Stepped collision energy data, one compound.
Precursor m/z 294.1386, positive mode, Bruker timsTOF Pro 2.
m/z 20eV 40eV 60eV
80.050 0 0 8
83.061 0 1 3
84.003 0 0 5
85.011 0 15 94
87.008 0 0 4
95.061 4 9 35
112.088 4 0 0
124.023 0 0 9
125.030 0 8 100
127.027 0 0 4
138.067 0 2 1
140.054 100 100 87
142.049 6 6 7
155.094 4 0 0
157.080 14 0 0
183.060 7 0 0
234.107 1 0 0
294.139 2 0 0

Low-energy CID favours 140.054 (C7H10NS+), whereas high-energy CID favours 125.030 (C6H7NS+).
The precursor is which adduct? [M+H]+. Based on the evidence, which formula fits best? C13H19N5OS. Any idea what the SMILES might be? CCc1nc(C(C)NC(=O)NCc2ccnn2C)cs1.
